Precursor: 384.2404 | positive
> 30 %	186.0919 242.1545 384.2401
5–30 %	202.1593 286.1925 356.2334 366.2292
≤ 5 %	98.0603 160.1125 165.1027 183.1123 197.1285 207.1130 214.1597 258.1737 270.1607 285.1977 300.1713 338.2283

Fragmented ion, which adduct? [M+H]+
How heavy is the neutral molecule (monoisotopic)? 383.2321
What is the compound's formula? C21H29N5O2
Detected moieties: amide; lactam; benzene ring
Deduced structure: CCCc1c(C(=O)NC2CCN(C)C2=O)nnn1-c1ccc(C(C)(C)C)cc1
Title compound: 1-(4-tert-butylphenyl)-N-(1-methyl-2-oxopyrrolidin-3-yl)-5-propyl-1H-1,2,3-triazole-4-carboxamide
MS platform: Bruker timsTOF Pro 2
Which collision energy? 20 eV
CCS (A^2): 206.9
